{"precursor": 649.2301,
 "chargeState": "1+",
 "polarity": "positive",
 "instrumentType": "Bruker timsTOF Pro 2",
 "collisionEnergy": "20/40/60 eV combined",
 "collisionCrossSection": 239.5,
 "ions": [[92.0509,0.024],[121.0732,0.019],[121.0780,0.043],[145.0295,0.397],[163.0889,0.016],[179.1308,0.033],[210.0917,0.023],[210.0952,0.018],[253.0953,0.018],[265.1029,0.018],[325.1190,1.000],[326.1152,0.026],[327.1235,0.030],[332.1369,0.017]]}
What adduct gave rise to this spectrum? [2M+H]+
Uncharged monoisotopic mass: 324.1110
Formula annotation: C18H16N2O4
Count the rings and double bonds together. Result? 12
Structure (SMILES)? c1ccc2occ(C(=O)N(CCC(=O)O)Cc3cccnc3)c2c1
Known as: 3-[1-(1-benzofuran-3-yl)-N-[(pyridin-3-yl)methyl]formamido]propanoic acid
